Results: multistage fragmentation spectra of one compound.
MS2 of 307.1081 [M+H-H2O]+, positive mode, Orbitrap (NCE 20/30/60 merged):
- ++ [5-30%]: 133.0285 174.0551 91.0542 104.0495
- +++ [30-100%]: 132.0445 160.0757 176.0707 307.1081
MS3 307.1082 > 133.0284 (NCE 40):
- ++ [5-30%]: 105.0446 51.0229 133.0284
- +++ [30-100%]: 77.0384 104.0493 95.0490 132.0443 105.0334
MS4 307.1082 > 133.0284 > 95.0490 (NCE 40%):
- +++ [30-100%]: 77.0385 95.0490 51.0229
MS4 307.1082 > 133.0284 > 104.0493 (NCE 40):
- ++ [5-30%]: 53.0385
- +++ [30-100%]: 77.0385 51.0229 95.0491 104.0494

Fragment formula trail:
C18H15N2O3+ -(C10H10N2O)-> C8H5O2+
Best-fit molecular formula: C18H16N2O4. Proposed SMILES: O=C1c2ccccc2C(O)N1CCN1C(=O)c2ccccc2C1O.
